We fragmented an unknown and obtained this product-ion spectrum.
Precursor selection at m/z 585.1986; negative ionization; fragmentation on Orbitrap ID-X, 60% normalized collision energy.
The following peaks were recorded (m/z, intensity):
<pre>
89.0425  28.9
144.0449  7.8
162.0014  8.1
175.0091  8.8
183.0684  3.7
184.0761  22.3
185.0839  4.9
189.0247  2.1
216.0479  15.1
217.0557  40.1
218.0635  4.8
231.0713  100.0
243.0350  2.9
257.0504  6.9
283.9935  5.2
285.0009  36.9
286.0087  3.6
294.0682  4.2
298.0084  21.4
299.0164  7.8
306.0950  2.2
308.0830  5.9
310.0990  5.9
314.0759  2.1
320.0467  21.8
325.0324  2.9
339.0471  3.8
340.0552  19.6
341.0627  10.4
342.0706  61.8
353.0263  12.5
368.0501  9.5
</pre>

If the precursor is [M-H]-, then M = 585.1986 + 1.0073 = 586.2059 Da.
Formula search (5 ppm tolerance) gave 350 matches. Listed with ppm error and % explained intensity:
C19H30F4N10O5S +0.2 ppm, 93%
C34H35ClN2O3S +0.3 ppm, 98%
C25H31FN10O2S2 +0.3 ppm, 94%
C29H32F2N4O5S -0.5 ppm, 94%
C26H35N8O2PS2 -0.6 ppm, 94%
With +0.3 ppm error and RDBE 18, C34H35ClN2O3S fits the fragments better than the alternatives.
Working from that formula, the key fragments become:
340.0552 C19H15ClNOS-, loss of C15H19NO2
310.0990 C19H17ClNO-, loss of C15H17NO2S
89.0425 C4H9S-, loss of C30H25ClN2O3
Answer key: Quiflapon (C34H35ClN2O3S); SMILES c12ccc(OCc3ccc4ccccc4n3)cc1c(SC(C)(C)C)c(CC(C)(C)C(=O)O)n2Cc1ccc(Cl)cc1
